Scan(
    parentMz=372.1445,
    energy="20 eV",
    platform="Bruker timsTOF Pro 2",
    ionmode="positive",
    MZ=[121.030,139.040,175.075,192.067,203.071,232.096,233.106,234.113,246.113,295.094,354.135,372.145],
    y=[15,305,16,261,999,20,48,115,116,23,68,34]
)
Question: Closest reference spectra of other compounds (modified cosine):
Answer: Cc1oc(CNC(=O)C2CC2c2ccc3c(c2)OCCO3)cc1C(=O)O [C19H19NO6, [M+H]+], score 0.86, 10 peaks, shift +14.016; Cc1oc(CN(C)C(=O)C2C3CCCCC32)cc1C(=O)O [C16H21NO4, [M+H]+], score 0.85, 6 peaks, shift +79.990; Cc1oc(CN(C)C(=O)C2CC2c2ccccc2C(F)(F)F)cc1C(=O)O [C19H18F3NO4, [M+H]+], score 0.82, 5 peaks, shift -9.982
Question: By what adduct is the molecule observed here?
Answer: [M+H]+
Question: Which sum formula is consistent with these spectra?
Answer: C20H21NO6
Question: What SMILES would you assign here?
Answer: o1c(CN(C)C(=O)C2CC2c2ccc3c(c2)OCCO3)cc(C(=O)O)c1C
